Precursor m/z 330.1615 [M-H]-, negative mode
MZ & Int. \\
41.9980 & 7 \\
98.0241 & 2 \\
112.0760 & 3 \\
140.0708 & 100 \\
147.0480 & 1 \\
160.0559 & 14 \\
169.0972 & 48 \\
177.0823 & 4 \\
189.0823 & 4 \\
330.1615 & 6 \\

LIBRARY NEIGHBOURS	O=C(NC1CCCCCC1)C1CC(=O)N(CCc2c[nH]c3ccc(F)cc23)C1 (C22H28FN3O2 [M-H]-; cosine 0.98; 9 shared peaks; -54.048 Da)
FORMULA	C18H22FN3O2
PRECURSOR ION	C18H21FN3O2-
SMILES	CC(C)NC(=O)C1CC(=O)N(CCc2c[nH]c3ccc(F)cc23)C1
INSTRUMENT	Orbitrap ID-X
COLLISION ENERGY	45% (normalized)
